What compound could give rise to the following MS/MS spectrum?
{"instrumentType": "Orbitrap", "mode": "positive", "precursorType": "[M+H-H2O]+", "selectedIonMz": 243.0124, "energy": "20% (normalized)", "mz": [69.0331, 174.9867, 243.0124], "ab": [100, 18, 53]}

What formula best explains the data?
C9H13BrN2O2
SMILES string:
Cc1nn(C(C)CC(=O)O)c(C)c1Br
